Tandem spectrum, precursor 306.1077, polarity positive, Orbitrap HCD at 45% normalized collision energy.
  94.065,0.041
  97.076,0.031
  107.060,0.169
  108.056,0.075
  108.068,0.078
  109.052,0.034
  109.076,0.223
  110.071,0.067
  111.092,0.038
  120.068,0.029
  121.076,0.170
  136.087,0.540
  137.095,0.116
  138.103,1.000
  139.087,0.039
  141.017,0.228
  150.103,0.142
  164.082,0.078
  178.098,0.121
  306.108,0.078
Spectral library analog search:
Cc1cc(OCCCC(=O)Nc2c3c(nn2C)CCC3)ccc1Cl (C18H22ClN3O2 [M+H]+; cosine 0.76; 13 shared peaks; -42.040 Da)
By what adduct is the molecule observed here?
[M+H]+
Proposed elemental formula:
C15H16FN3OS
Give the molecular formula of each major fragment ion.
178.098 C9H12N3O+, 150.103 C8H12N3+, 141.017 C7H6FS+, 138.103 C7H12N3+, 136.087 C7H10N3+, 121.076 C7H9N2+, 109.076 C6H9N2+, 107.060 C6H7N2+
Present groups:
amide, thioether, benzene ring, pyrazole, aryl fluoride
Best-matching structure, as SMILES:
Cn1nc2c(c1NC(=O)CSc1ccc(F)cc1)CCC2
